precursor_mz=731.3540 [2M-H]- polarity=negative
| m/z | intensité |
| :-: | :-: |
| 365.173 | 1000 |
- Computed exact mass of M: 366.1804
- Formula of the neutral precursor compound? C19H22N6O2
- Precursor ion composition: C38H43N12O4-
- MS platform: Bruker timsTOF Pro 2
- Collision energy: 20 eV
- Collision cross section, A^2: 263.0
